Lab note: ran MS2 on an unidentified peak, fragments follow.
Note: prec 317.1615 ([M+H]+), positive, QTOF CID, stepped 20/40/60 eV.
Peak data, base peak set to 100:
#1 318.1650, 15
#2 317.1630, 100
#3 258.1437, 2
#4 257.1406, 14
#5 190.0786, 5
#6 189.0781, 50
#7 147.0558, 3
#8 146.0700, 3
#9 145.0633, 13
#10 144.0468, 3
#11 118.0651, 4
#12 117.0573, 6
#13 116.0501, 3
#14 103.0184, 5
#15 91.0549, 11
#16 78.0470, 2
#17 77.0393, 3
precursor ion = C16H21N4O3+
formula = C16H20N4O3
groups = carboxylic acid, amide, benzene ring
smiles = CC(C)C(C)(CC(=O)O)NC(=O)c1ccc(-n2ccnn2)cc1
